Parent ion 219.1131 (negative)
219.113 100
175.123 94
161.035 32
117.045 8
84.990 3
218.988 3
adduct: [M-H]-
candidate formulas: C7H17ClN6 (+0.2 ppm), C12H16N2O2 (-3.6 ppm)
formula: C12H16N2O2
fragments: 175.123 C11H15N2-, 161.035 C8H5N2O2-, 117.045 C7H5N2-
neutral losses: CO2 (carbon dioxide) to 175.123
smiles: C1CCC(C)N(c2cc(C(=O)O)ccn2)C1
instrument: Orbitrap ID-X
collision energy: NCE 20%
